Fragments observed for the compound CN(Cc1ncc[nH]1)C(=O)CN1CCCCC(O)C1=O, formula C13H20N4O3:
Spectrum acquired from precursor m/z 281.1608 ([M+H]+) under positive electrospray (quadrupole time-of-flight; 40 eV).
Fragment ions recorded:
peaks = [(69.045,0.02,"C3H5N2+"),(70.066,0.07,"C4H8N+"),(81.046,0.08,"C4H5N2+"),(85.066,0.15,"C5H9O+"),(96.081,0.03,"C6H10N+"),(112.088,0.05,"C5H10N3+"),(114.092,1.00,"C6H12NO+"),(142.087,0.33,"C7H12NO2+"),(170.082,0.06,"C8H12NO3+")]
